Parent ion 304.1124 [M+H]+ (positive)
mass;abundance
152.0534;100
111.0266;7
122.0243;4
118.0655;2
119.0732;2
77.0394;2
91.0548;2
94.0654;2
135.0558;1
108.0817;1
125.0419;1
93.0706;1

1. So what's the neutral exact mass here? 303.1041
2. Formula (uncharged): C15H17N3O2S
3. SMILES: CN(Cc1nc2c(s1)CCCC2)C(=O)c1ccc[nH]c1=O
4. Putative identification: 2-hydroxy-N-methyl-N-[(4,5,6,7-tetrahydro-1,3-benzothiazol-2-yl)methyl]pyridine-3-carboxamide
5. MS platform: Bruker timsTOF Pro 2
6. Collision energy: 40 eV
